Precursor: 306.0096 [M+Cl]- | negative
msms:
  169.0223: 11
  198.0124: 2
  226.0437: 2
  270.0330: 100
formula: C12H11ClFNO3
smiles: CN1C(=O)CC(C(=O)O)C1c1ccc(Cl)c(F)c1
instrument: Orbitrap ID-X
collision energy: NCE 20%
